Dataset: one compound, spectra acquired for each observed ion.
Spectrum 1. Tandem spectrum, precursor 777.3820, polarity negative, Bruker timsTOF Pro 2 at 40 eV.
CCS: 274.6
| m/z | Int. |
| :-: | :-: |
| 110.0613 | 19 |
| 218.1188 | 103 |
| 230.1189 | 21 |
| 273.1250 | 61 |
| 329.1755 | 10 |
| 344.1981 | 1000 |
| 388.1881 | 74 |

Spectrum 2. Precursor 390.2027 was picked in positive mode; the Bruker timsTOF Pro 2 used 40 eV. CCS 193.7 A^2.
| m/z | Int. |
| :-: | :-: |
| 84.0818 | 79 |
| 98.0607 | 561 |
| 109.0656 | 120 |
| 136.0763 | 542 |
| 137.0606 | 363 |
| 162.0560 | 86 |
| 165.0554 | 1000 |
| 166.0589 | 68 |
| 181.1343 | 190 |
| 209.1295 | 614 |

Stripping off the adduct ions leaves 389.1946 from 777.3820 as [2M-H]-; 389.1954 from 390.2027 as [M+H]+.
Best-fit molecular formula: C20H27N3O5. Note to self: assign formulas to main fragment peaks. from the [2M-H]- precursor, 388.1881 C20H26N3O5-, 344.1981 C19H26N3O3-, 273.1250 C15H17N2O3-, 218.1188 C13H16NO2-. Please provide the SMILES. COc1ccc(C(NC(=O)C2CCCN(C(=O)N3CCCC3)C2)C(=O)O)cc1.
